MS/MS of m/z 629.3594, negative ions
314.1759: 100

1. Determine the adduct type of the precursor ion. [2M-H]-
2. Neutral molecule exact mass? 315.1834
3. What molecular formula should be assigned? C19H25NO3
4. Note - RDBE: 8
5. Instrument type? Bruker timsTOF Pro 2
6. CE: 20 eV
7. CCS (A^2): 247.2
